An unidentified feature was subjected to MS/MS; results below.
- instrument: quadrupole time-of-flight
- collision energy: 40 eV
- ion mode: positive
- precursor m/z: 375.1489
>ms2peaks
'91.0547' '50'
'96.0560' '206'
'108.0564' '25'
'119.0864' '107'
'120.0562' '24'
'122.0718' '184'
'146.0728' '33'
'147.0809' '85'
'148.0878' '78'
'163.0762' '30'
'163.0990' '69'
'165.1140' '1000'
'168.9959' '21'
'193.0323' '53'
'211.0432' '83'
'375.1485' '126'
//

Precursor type [M+H]+; M(neutral) = 375.1489 - 1.0073 = 374.1416 Da.
Elemental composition C18H22N4O3S (+1.0 ppm, RDBE 10), picked from 104 formulas within 10 ppm.
Which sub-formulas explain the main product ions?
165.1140 C8H13N4+, loss of C10H10O3S
147.0809 C10H11O+, loss of C8H12N4O2S
122.0718 C6H8N3+, loss of C12H15NO3S
119.0864 C9H11+, loss of C9H12N4O3S
96.0560 C4H6N3+, loss of C14H17NO3S
Confirmed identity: 3-{4-[(2,2-dimethyl-2,3-dihydro-1-benzofuran-7-yl)sulfonyl]piperazin-1-yl}pyridazine, C18H22N4O3S, CC1(C)Cc2cccc(S(=O)(=O)N3CCN(c4cccnn4)CC3)c2O1
